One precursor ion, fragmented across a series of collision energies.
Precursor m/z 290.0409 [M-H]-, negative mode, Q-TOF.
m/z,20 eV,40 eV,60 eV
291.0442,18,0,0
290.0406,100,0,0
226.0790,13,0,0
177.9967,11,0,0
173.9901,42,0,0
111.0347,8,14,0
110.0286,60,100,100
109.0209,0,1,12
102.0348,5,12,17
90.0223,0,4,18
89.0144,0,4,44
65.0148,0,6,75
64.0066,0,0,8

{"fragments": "177.9967 C8H4NO2S-; 173.9901 C5H3FN2O2S-; 109.0209 C5H2FN2-; 102.0348 C7H4N-; 90.0223 C5H2N2-; 89.0144 C5HN2-", "formula": "C13H10FN3O2S", "smiles": "N#Cc1ccc(CS(=O)(=O)Nc2ccncc2F)cc1"}
